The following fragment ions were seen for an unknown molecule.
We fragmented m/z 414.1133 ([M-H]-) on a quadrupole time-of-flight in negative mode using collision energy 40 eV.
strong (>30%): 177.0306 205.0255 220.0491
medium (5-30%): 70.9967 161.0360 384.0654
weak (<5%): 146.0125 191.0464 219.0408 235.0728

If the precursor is [M-H]-, then M = 414.1133 + 1.0073 = 415.1206 Da.
The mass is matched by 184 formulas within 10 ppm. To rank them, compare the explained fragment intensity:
C18H15F2N7O3 +0.3 ppm, 100%
C13H21N9O3S2 -0.7 ppm, 100%
C20H21N3O5S +0.9 ppm, 100%
Candidates C20H21N3O5S and C18H15F2N7O3 share identical fragment coverage; final call C20H21N3O5S (+0.9 ppm, RDBE 12).
Fragment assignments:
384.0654 C18H14N3O5S-, loss of C2H6
235.0728 C11H11N2O4-, loss of C9H9NOS
219.0408 C10H7N2O4-, loss of C10H13NOS
Assigned: N-[4,5-dimethoxy-2-(methylcarbamoyl)phenyl]-4-methyl-2-(5-methylfuran-2-yl)-1,3-thiazole-5-carboxamide / C20H21N3O5S / CNC(=O)c1cc(OC)c(OC)cc1NC(=O)c1sc(-c2ccc(C)o2)nc1C
